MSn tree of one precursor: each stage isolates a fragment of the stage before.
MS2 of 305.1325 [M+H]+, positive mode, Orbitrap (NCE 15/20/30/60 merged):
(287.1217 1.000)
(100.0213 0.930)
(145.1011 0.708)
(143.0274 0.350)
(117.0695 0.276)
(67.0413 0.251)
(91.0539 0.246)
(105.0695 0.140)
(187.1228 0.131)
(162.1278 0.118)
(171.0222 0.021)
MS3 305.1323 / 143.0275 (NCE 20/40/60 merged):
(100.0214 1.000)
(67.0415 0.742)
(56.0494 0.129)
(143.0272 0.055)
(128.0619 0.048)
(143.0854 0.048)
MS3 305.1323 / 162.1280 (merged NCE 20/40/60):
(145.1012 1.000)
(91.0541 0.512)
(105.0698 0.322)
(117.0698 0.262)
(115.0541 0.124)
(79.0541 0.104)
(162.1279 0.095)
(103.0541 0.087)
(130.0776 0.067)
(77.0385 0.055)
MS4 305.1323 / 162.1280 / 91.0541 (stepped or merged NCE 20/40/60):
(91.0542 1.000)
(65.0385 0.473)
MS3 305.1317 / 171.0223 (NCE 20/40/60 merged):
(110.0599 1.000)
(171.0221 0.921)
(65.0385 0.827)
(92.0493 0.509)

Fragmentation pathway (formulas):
C16H21N2O2S+, minus C11H14O gives C5H7N2OS+
C16H21N2O2S+, minus C5H5NO2S gives C11H16N+, minus C4H9N gives C7H7+
1. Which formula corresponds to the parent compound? C16H20N2O2S
2. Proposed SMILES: CC(O)(CCc1ccccc1)CNC(=O)Nc1cccs1
